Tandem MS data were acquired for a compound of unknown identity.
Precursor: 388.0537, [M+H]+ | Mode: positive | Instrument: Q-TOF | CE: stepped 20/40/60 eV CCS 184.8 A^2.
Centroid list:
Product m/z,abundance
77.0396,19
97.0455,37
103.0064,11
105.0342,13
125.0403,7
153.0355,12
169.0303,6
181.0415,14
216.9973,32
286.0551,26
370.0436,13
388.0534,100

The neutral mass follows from [M+H]+ as 388.0537 - 1.0073 = 387.0464 Da.
Candidates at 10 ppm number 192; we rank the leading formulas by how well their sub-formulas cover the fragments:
C16H10F5N3OS -0.1 ppm, 100%
C15H13Cl2F2N5O -0.3 ppm, 100%
C14H7F2N9OS +0.5 ppm, 100%
C18H8F3N3O4 -0.7 ppm, 100%
C15H15ClFN3O4S +2.2 ppm, 100%
Tied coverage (C15H15ClFN3O4S / C18H8F3N3O4). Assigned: C15H15ClFN3O4S | +2.2 ppm | RDBE 9
Diagnostic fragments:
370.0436 C15H14ClFN3O3S+, loss of water (H2O)
286.0551 C12H13FNO4S+, loss of C3H3ClN2
216.9973 C8H6FO4S+, loss of C7H10ClN3
153.0355 C8H6FO2+, loss of C7H10ClN3O2S
97.0455 C6H6F+, loss of C9H10ClN3O4S
Candidate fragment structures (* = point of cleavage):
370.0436 *C(=O)c1cc(C)cc(S(=O)(=O)N2CCC(n3cc(Cl)cn3)C2)c1F
286.0551 *C1CCN(S(=O)(=O)c2cc(C)cc(C(=O)O)c2F)C1
216.9973 *S(=O)(=O)c1cc(C)cc(C(=O)O)c1F
153.0355 *c1cc(C)cc(C(=O)O)c1F
Match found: C15H15ClFN3O4S / Cc1cc(C(=O)O)c(F)c(S(=O)(=O)N2CCC(n3cc(Cl)cn3)C2)c1
